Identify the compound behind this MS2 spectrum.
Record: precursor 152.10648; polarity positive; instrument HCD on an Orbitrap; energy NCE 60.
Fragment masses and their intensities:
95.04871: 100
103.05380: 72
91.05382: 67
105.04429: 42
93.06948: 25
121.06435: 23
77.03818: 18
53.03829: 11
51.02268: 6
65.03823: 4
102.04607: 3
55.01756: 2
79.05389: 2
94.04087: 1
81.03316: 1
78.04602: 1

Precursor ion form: [M+H]+
Formula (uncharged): C9H13NO
Connectivity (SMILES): CNCCc1ccc(O)cc1
Compound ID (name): N-Methyltyramine
